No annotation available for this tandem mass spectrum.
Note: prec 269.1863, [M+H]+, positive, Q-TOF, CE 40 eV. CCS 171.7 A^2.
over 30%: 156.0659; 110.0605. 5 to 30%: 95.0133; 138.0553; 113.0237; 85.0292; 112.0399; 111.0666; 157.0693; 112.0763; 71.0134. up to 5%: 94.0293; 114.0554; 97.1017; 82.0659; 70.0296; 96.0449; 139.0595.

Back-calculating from [M+H]+, 269.1863 - 1.0073 yields a neutral mass of 268.1790 Da.
At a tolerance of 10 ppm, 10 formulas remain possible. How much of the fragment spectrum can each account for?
C14H24N2O3 +1.2 ppm, 95%
C12H26F2N2S +2.0 ppm, 40%
C9H25ClN6O +4.4 ppm, 42%
Only C14H24N2O3 explains m/z 85.0292, assigning it to C4H5O2+; C9H25ClN6O does not.
Looks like C14H24N2O3 is the answer: fragments fit, +1.2 ppm, RDBE 4.
Fragment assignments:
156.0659 C7H10NO3+, loss of C7H15N
138.0553 C7H8NO2+, loss of C7H17NO
113.0237 C5H5O3+, loss of C9H20N2
110.0605 C6H8NO+, loss of C8H17NO2
95.0133 C5H3O2+, loss of C9H22N2O
Substructures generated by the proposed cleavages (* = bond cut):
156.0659 *CCNC(=O)C1CC1C(=O)O
138.0553 *CCNC(=O)C1CC1C(*)=O
113.0237 *C(=O)C1CC1C(=O)O
110.0605 *CCNC(=O)C1CC1*
The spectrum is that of rac-(1R,2R)-2-{[2-(cycloheptylamino)ethyl]carbamoyl}cyclopropane-1-carboxylic acid, C14H24N2O3, SMILES O=C(O)C1CC1C(=O)NCCNC1CCCCCC1.
This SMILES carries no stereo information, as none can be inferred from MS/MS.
